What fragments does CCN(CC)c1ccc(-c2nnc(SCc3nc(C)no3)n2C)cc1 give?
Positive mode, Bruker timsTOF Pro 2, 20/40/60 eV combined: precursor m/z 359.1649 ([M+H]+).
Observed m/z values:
131.061 6
159.093 35
174.117 6
175.122 5
176.108 45
188.119 12
189.138 34
217.055 6
218.062 7
219.070 8
230.129 7
247.102 35 C12H15N4S+
261.117 18 C13H17N4S+
262.124 25
303.128 3
359.165 100 C17H23N6OS+
